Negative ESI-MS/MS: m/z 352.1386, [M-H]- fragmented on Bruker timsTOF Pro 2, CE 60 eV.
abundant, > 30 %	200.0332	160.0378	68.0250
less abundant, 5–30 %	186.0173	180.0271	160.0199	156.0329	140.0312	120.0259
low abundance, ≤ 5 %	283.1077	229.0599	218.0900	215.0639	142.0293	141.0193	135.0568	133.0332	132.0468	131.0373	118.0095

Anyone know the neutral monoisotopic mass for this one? 353.1463. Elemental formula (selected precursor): C16H17F3N5O-. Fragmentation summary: 200.0332 C9H5F3NO-, 160.0378 C7H5F3N-, 68.0250 C2H2N3-. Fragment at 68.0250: C2H2N3-. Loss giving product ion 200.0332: C7H12N4. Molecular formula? C16H18F3N5O. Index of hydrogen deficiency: 9. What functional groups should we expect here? amide; tertiary amine; benzene ring; piperidine; trifluoromethyl. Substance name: 2-[3-(1H-1,2,3-triazol-1-yl)piperidin-1-yl]-N-[2-(trifluoromethyl)phenyl]acetamide. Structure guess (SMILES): O=C(CN1CCCC(n2ccnn2)C1)Nc1ccccc1C(F)(F)F.
